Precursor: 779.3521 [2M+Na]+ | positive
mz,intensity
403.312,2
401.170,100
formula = C19H27ClN4O2
precursor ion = C38H54Cl2N8NaO4+
instrument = Bruker timsTOF Pro 2
collision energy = 20 eV
ccs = 274.0
